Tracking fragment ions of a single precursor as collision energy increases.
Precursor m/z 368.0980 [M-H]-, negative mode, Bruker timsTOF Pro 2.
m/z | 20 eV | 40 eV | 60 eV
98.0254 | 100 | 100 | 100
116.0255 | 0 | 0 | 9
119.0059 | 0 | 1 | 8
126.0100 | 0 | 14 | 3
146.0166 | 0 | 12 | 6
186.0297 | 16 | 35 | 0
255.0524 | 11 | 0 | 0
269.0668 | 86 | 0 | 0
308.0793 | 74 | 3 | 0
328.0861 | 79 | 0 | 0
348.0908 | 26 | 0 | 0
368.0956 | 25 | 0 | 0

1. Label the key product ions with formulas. 348.0908 C15H12F2N5O3-; 328.0861 C15H11FN5O3-; 308.0793 C15H10N5O3-; 269.0668 C11H8F3N4O-; 255.0524 C12H7N4O3-; 186.0297 C7H3F3N3-
2. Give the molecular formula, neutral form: C15H14F3N5O3
3. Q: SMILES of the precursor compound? O=C(CCN1C(=O)CCC1=O)NCc1nnc2ccc(C(F)(F)F)cn12
